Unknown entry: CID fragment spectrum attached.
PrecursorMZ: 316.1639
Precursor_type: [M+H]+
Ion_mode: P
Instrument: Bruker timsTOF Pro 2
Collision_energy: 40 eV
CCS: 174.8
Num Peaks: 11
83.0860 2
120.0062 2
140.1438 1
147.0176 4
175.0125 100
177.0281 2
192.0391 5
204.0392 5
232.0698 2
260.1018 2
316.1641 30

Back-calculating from [M+H]+, 316.1639 - 1.0073 yields a neutral mass of 315.1566 Da.
Taking C15H20F3N3O from the 31 candidates at 10 ppm (+2.5 ppm error, RDBE 6).
So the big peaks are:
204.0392 C7H5F3N3O+, loss of C8H16
192.0391 C6H5F3N3O+, loss of C9H16
175.0125 C6H2F3N2O+, loss of C9H19N
147.0176 C5H2F3N2+, loss of C10H19NO
Output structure CC(C)(C)C1CCCN(C(=O)c2cnc(C(F)(F)F)nc2)C1, formula C15H20F3N3O.
